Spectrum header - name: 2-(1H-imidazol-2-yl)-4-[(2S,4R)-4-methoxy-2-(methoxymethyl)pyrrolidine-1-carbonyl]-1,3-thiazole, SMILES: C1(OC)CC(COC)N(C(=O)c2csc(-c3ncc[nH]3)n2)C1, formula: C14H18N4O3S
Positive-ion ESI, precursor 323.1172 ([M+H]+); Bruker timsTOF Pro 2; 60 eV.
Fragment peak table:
178.0074:14.9 C7H4N3OS+ | 150.0126:16.6 C6H4N3S+ | 123.0016:5.6 C5H3N2S+ | 106.0402:100.0 | 79.0290:4.5
Collision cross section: 172.5
